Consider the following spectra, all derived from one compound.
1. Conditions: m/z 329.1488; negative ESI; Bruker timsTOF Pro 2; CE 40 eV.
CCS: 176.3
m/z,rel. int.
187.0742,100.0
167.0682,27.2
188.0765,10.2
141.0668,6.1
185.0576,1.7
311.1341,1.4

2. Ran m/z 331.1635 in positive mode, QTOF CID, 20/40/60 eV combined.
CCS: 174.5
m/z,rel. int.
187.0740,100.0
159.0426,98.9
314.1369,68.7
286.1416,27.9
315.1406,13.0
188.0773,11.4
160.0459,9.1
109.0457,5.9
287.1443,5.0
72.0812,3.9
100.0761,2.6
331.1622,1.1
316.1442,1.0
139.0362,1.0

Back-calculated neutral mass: 330.1561 from 329.1488 as [M-H]-; 330.1562 from 331.1635 as [M+H]+.
Formula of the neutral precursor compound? C16H21F3N2O2. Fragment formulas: from the [M+H]+ precursor, 314.1369 C16H19F3NO2+, 286.1416 C15H19F3NO+, 187.0740 C10H10F3+, 72.0812 C4H10N+. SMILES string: C(=O)(NCC(C)(C)C(N)=O)C(C)(C)c1cccc(C(F)(F)F)c1.
